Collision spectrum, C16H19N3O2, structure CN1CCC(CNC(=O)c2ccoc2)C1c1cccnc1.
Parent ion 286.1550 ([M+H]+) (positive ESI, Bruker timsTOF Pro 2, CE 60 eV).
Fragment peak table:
|质荷比|相对强度 (%)|
|---:|---:|
|95.013|100|
|96.082|49|
|120.082|26|
|117.058|22|
|80.050|18|
|118.065|15|
|130.065|12|
|81.057|11|
|92.050|7|
|106.066|6|
|77.039|5|
|132.081|3|
|91.056|3|
|105.058|2|
|67.018|2|
CCS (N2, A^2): 167.9
